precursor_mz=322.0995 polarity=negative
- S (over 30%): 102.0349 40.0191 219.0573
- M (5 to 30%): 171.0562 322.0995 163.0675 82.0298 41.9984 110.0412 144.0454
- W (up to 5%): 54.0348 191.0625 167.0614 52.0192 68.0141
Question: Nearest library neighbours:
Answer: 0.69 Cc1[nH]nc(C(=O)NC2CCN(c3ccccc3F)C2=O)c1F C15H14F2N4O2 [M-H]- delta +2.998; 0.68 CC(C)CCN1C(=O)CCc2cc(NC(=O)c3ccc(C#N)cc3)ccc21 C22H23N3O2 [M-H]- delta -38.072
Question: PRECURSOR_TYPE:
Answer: [M-H]-
Question: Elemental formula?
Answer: C18H14FN3O2
Question: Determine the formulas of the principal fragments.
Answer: 219.0573 C11H8FN2O2-; 102.0349 C7H4N-; 40.0191 C2H2N-
Question: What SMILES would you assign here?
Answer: c1(C#N)ccc(C(=O)NC2CCN(c3ccc(F)cc3)C2=O)cc1
Question: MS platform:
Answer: Orbitrap ID-X, MSn scans merged into one pseudo-MS2
Question: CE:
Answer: NCE 20/40/45/60 merged
